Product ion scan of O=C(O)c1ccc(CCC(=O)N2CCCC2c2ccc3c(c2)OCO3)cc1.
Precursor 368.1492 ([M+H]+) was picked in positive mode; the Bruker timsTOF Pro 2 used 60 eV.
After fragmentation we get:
77.040 | 0.058 / 79.055 | 0.035 / 91.056 | 0.225 / 103.055 | 0.103 / 105.071 | 0.120 / 107.050 | 0.050 / 115.055 | 0.571 / 117.071 | 1.000 / 119.050 | 0.021 / 127.055 | 0.106 / 131.050 | 0.076 / 135.045 | 0.092 / 145.066 | 0.207 / 149.060 | 0.042 / 175.076 | 0.024
CCS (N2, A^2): 189.9
